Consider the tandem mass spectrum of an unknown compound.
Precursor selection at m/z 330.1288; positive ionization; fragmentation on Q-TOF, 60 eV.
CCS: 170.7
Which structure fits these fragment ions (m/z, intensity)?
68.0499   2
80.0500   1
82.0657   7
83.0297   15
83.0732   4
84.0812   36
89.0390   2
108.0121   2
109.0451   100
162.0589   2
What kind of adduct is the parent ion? [M+H]+
Formula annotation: C14H20FN3O3S
Putative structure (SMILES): CS(=O)(=O)N1CCC(CNC(=O)NCc2ccc(F)cc2)C1
